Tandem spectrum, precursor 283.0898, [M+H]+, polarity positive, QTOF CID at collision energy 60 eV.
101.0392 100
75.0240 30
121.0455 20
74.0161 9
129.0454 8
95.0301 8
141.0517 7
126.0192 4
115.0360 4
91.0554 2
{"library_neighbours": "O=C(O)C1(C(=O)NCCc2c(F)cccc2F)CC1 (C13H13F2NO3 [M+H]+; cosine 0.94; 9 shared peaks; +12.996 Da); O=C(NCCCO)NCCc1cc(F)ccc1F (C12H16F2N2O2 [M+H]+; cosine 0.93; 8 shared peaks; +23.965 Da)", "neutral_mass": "282.0816", "candidate_formulas": "C13H12F2N2O3 (+3.3 ppm), C13H15FN2O2S (-4.6 ppm), C8H13ClF2N6O (+6.3 ppm), C8H15FN4O4S (+9.6 ppm); 36 CHNOPSFCl formulas within 10 ppm", "formula": "C13H12F2N2O3", "fragments": "141.0517 C8H7F2+, 126.0192 C5H4NO3+, 115.0360 C6H5F2+", "name": "N-[1-(2,6-difluorophenyl)ethyl]-3-methoxy-1,2-oxazole-5-carboxamide", "smiles": "COc1cc(C(=O)NC(C)c2c(F)cccc2F)on1"}
